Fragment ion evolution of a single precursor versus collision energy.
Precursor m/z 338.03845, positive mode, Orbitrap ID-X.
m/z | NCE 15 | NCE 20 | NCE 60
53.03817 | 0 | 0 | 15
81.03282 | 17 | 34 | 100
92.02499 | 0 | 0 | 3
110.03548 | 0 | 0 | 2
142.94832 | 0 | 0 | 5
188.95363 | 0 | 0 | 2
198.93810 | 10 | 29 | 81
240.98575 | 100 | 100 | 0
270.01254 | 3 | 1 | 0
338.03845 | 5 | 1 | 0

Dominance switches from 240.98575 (C10H10BrO2+) to 81.03282 (C5H5O+) across the collision energy range.
adduct: [M+H]+
fragments: 240.98575 C10H10BrO2+, 198.93810 C7H4BrO2+, 81.03282 C5H5O+, 53.03817 C4H5+
formula: C15H16BrNO3
smiles: CC(C)Oc1ccc(C(=O)NCc2ccco2)cc1Br
